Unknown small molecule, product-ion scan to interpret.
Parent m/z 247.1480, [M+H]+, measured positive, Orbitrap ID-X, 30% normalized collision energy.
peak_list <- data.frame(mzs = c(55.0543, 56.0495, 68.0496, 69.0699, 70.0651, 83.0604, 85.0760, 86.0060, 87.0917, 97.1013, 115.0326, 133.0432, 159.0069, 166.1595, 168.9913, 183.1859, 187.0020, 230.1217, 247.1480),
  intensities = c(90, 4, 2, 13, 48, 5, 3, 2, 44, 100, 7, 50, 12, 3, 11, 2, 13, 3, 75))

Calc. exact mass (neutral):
246.1402
Annotated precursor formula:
C11H23N2O2S+
For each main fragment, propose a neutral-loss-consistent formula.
133.0432 C4H9N2OS+, 97.1013 C7H13+, 87.0917 C4H11N2+, 70.0651 C4H8N+, 55.0543 C4H7+
Give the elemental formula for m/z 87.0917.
C4H11N2+
What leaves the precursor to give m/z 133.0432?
C7H14O
Signature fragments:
70.0651 = pyrrolinium (proline/pyrrolidine immonium)
So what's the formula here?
C11H22N2O2S
How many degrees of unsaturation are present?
2
Please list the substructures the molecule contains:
primary amine; sulfonamide; pyrrolidine
Translate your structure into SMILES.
C1CC(N)CN1S(=O)(=O)CC1CCCCC1
